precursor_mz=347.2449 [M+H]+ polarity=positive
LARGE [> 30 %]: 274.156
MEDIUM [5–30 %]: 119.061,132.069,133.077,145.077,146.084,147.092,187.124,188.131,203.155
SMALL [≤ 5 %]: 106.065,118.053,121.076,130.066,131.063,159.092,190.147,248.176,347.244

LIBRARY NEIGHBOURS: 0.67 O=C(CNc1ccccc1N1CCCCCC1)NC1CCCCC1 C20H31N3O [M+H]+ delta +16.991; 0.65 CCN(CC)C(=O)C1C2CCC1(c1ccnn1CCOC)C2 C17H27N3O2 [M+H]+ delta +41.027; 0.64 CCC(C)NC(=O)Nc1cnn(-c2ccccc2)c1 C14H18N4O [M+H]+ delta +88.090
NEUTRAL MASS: 346.2369
FORMULA: C19H30N4O2
FRAGMENTS: 274.156 C15H20N3O2+, 203.155 C13H19N2+, 145.077 C9H9N2+, 133.077 C8H9N2+, 119.061 C7H7N2+
GROUPS: amide; imide; aniline nitrogen; urea; benzene ring
SMILES: CC(C)CNC(=O)NC(=O)CNc1ccccc1N1CCCCCC1
INSTRUMENT: Bruker timsTOF Pro 2
COLLISION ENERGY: stepped 20/40/60 eV
CCS: 190.7
